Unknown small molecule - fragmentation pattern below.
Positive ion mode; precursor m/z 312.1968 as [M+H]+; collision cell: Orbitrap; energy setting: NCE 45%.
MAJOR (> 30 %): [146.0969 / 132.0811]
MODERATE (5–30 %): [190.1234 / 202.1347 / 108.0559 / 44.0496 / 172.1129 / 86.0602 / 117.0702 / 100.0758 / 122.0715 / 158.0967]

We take [M+H]+, so the intact neutral weighs 312.1968 - 1.0073 = 311.1895 Da.
The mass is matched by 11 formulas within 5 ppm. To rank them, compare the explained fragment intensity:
C20H25NO2 +3.2 ppm, 92%
C17H26FNO3 -0.5 ppm, 85%
C13H25N7S +1.0 ppm, 85%
Peak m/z 190.1234 is consistent with C12H16NO+, a subformula of C20H25NO2 but not of C13H25N7S.
Final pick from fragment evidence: C20H25NO2, at +3.2 ppm, RDBE 9.
Peak-by-peak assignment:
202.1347 C14H18O+, loss of C6H8NO
190.1234 C12H16NO+, loss of C8H10O
172.1129 C12H14N+, loss of C8H12O2
158.0967 C11H12N+, loss of C9H14O2
146.0969 C10H12N+, loss of C10H14O2
132.0811 C9H10N+, loss of C11H16O2
100.0758 C5H10NO+, loss of C15H16O
The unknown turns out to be N,N-dibenzylleucine; its formula is C20H25NO2 and its SMILES is c1cccc(CN(Cc2ccccc2)C(CC(C)C)C(=O)O)c1.
